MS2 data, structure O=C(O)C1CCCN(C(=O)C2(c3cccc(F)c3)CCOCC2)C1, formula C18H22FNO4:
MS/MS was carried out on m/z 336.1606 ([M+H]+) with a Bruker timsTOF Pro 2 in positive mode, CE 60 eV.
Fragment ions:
> 149.0767 25 [C10H10F+]
> 146.0534 21 [C10H7F+]
> 135.0604 12 [C9H8F+]
> 134.0534 15 [C9H7F+]
> 129.0705 7
> 123.0610 17 [C8H8F+]
> 121.0453 20 [C8H6F+]
> 109.0452 100 [C7H6F+]
